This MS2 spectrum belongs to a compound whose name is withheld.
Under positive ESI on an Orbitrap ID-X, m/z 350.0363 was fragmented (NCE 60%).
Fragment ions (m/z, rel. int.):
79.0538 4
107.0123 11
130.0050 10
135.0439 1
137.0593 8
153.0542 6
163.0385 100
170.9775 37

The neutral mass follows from [M+H]+ as 350.0363 - 1.0073 = 349.0290 Da.
Exam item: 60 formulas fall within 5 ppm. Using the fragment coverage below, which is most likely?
C12H15NO7S2 +0.1 ppm, 100%
C10H9F2N5O5S -0.6 ppm, 100%
C15H12ClN3O3S +0.7 ppm, 100%
C8H11F3N3O7P +1.0 ppm, 100%
C11H11NO12 +2.6 ppm, 100%
Equally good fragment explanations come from C15H12ClN3O3S and C11H11NO12. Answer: C15H12ClN3O3S, with +0.7 ppm error and RDBE 11.
Which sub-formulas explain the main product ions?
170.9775 C6H4ClN2S+, loss of C9H9NO3
163.0385 C9H7O3+, loss of C6H6ClN3S
137.0593 C8H9O2+, loss of C7H4ClN3OS
107.0123 C6H3O2+, loss of C9H10ClN3OS
79.0538 C6H7+, loss of C9H6ClN3O3S
Cleavage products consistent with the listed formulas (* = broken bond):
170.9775 *C(=S)Nc1ccc(Cl)cn1
163.0385 *C(=O)c1ccc2c(c1)OCCO2
137.0593 *c1ccc2c(c1)OCCO2
Output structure O=C(NC(=S)Nc1ccc(Cl)cn1)c1ccc2c(c1)OCCO2, formula C15H12ClN3O3S.
